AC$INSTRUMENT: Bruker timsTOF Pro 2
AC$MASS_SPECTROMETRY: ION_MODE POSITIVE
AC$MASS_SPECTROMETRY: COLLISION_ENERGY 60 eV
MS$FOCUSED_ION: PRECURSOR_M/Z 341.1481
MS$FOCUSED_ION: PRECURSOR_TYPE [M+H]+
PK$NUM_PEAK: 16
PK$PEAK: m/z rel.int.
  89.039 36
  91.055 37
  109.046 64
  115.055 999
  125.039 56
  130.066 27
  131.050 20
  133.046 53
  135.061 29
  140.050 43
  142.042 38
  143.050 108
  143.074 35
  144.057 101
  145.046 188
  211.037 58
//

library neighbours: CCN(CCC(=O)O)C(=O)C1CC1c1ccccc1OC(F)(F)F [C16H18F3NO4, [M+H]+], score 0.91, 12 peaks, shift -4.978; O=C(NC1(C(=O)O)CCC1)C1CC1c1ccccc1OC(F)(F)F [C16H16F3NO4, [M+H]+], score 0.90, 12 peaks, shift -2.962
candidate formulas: C17H19F3N2O2 (+2.8 ppm), C17H22F2N2OS (-3.7 ppm), C19H26ClFS (-5.7 ppm), C12H20N8O2S (-6.4 ppm); 62 CHNOPSFCl formulas within 10 ppm
formula: C17H19F3N2O2
smiles: CCN(CC(C)C#N)C(=O)C1CC1c1ccccc1OC(F)(F)F
